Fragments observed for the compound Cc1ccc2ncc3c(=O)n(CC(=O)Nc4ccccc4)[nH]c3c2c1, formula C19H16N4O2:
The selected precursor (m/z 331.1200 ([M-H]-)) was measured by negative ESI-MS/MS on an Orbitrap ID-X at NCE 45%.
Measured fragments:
41.9980,0.04
92.0499,0.68
147.0555,0.07
210.0661,1.00
238.0611,0.13
